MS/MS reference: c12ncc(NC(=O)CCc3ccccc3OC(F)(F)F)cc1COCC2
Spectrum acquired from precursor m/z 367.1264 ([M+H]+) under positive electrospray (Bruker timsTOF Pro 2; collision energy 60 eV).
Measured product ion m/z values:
Dominant (above 30% of base peak): 121.076
Intermediate (5-30%): 93.058 94.065 103.055 109.045 122.061 150.079 151.087 161.071 191.082
Minor (below 5%): 104.051 120.068
CCS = 180.8
